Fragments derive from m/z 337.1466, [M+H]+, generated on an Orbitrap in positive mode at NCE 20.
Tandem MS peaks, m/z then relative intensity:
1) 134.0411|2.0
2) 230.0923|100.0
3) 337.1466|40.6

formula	C16H18F2N4O2
precursor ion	C16H19F2N4O2+
groups	urea, benzene ring, pyrrolidine, pyrazole
smiles	Cc1c(NC(=O)N2CCC(F)(F)C2)c(=O)n(-c2ccccc2)n1C
